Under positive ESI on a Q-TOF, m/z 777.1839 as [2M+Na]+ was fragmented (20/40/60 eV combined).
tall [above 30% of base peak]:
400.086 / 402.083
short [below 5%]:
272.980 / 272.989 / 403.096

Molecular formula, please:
C18H20ClN3O2S
Contained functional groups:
urea; benzene ring; morpholine; thiazole; aryl chloride
Molecular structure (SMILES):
O=C(Nc1ncc(Cc2ccccc2Cl)s1)N1CCOC2(CCC2)C1
What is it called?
N-{5-[(2-chlorophenyl)methyl]-1,3-thiazol-2-yl}-5-oxa-8-azaspiro[3.5]nonane-8-carboxamide
